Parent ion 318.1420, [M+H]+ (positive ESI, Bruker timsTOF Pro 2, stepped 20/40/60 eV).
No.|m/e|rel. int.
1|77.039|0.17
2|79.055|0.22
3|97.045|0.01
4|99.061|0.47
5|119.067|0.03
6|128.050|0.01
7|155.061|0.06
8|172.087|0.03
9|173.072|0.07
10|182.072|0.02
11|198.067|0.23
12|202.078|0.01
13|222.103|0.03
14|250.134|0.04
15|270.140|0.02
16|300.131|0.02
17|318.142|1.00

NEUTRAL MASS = 317.1340
PRECURSOR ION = C17H18F2N3O+
FRAGMENTS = 198.067 C11H8N3O+; 99.061 C6H8F+; 79.055 C6H7+
DIAGNOSTIC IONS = 77.039 = phenyl
FORMULA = C17H17F2N3O
RDBE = 10
GROUPS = amide; benzene ring
SMILES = O=C(Nc1ccc(-c2ccccc2)nn1)C1(C(F)F)CCCC1
